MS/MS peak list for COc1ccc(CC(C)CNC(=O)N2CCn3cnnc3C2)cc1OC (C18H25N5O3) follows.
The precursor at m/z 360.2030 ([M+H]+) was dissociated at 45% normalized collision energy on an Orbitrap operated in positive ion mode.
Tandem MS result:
125.082  100 C5H9N4+ / 56.049  13 C3H6N+ / 70.040  13 C2H4N3+ / 151.075  12 C9H11O2+ / 44.049  11 C2H6N+ / 100.050  10 / 123.066  7 C5H7N4+ / 82.040  7 C3H4N3+
